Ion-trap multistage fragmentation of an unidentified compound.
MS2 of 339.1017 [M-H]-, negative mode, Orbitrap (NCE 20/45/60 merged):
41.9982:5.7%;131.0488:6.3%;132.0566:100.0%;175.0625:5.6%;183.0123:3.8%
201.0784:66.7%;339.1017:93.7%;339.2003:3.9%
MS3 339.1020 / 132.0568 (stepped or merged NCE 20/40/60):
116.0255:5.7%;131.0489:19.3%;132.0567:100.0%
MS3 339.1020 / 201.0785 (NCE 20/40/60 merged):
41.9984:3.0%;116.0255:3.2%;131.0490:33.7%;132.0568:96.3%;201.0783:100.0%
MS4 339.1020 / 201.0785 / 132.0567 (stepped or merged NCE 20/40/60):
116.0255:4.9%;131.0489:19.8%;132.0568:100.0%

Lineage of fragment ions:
C18H16ClN4O-, minus C11H10ClNO gives C7H6N3-
C18H16ClN4O-, minus C8H7Cl gives C10H9N4O-, minus C3H3NO gives C7H6N3-
Question: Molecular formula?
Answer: C18H17ClN4O
Question: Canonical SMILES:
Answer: Cc1nc2nccc(C(=O)NC3CC(c4ccc(Cl)cc4)C3)c2[nH]1
